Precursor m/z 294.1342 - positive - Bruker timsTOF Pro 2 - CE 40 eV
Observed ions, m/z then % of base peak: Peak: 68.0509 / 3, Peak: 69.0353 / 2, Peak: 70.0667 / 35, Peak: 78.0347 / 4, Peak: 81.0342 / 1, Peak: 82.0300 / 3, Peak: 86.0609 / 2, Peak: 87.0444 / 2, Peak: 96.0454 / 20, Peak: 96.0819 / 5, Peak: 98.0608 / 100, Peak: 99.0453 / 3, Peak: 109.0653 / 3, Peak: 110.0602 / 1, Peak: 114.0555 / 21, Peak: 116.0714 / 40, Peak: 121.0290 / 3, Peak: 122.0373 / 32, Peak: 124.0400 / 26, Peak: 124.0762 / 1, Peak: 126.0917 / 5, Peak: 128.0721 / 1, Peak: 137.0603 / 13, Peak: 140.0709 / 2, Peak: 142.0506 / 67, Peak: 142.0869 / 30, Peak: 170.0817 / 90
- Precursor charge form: [M+H]+
- Composition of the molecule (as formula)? C15H19NO5
- Give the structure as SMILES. COc1ccccc1OCCC(=O)N1CCC(C(=O)O)C1
